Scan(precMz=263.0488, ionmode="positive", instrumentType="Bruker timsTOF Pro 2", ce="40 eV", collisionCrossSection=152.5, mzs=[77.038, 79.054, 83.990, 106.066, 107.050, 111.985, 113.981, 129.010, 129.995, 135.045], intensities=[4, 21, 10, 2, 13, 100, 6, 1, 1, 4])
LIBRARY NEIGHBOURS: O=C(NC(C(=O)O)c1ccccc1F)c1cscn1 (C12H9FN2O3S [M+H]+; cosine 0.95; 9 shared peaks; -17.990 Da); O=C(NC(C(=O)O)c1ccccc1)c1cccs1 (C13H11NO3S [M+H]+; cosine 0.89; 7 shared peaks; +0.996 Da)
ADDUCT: [M+H]+
NEUTRAL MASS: 262.0412
CANDIDATE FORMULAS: C10H4F2N6O (+0.2 ppm), C12H10N2O3S (+1.2 ppm), C8H13ClF2O5 (-1.7 ppm), C7H13F3N2OS2 (-2.4 ppm), C9H8F2N2O5 (+5.3 ppm); 44 CHNOPSFCl formulas within 10 ppm
FORMULA: C12H10N2O3S
GROUPS: carboxylic acid; amide; benzene ring; thiazole
SMILES: O=C(NC(C(=O)O)c1ccccc1)c1cscn1
NAME: (2S)-2-phenyl-2-[(1,3-thiazol-4-yl)formamido]acetic acid
